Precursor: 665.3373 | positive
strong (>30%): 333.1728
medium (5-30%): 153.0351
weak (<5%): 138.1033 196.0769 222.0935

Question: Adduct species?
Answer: [2M+H]+
Question: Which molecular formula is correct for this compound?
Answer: C17H21FN4O2
Question: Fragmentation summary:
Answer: 153.0351 C8H6FO2+
Question: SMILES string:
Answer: COc1cccc(C(=O)N2CCn3c(C(C)C)nnc3C2C)c1F
Question: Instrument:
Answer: Bruker timsTOF Pro 2
Question: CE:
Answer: stepped 20/40/60 eV
Question: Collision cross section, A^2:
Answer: 258.8
